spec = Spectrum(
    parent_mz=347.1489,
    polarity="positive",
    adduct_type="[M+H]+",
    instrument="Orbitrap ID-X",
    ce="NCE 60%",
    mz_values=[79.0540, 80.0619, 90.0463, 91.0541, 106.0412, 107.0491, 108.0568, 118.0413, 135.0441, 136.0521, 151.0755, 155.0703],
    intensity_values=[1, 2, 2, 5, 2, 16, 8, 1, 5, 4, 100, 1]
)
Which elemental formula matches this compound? C19H22O6
Write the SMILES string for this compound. COc1cc(O)c(C(=O)CCc2ccc(OC)c(OC)c2)c(OC)c1
Compound: 3-(3,4-dimethoxyphenyl)-1-(2-hydroxy-4,6-dimethoxyphenyl)propan-1-one
